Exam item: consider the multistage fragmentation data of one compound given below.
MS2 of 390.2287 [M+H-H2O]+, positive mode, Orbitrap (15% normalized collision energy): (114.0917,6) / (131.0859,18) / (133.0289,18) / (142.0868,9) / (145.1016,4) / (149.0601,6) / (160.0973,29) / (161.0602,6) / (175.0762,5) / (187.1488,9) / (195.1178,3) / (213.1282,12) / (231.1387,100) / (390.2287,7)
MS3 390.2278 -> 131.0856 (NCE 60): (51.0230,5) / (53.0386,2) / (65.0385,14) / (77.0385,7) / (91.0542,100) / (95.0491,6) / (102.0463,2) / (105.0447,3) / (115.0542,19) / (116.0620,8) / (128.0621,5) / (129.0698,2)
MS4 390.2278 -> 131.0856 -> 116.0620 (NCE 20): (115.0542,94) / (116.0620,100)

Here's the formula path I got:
C22H32NO5+ -(C12H21NO5)-> C10H11+ -(CH3)-> C9H8+
Provide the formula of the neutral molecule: C22H33NO6. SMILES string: CC(=O)NC(C(=O)OC1CCC(C)(C)C2CC=C3C(=O)OCC3(O)C12C)C(C)C. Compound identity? Berkedrimane B. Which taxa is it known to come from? Penicillium solitum.
